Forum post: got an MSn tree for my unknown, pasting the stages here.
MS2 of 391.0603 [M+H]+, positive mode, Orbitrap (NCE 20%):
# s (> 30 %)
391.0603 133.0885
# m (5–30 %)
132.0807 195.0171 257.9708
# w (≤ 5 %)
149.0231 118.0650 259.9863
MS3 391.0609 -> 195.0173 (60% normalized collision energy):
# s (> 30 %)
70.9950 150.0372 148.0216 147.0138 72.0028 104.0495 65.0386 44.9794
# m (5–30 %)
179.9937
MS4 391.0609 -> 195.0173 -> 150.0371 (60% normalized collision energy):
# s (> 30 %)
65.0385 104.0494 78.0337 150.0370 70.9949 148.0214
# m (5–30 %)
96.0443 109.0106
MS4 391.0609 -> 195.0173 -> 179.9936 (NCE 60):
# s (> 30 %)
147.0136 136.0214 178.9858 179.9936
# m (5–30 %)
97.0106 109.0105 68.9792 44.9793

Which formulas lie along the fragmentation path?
C18H19N2O2S3+ -(C9H10NO2S)-> C9H9NS2+ -(CHS)-> C8H8NS+
C18H19N2O2S3+ -(C9H10NO2S)-> C9H9NS2+ -(CH3)-> C8H6NS2+
- Elemental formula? C18H18N2O2S3
- What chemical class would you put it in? Organoheterocyclic compounds > Indoles and derivatives
- Compound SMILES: Cc1csc(-c2cc(S(=O)(=O)N3c4ccccc4CC3C)c(C)s2)n1
